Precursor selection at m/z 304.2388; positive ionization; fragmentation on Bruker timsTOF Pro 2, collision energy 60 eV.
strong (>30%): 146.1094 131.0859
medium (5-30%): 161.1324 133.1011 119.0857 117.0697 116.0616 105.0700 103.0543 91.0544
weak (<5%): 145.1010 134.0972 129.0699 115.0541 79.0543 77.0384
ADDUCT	[M+H]+
NEUTRAL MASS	303.2311
DIAGNOSTIC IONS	91.0544 = benzyl/tropylium
FORMULA	C18H29N3O
GROUPS	tertiary amine, urea, benzene ring
NAME	4-[2-(4-tert-butylphenyl)ethyl]-1,4-diazepane-1-carboxamide
SMILES	CC(C)(C)c1ccc(CCN2CCCN(C(N)=O)CC2)cc1
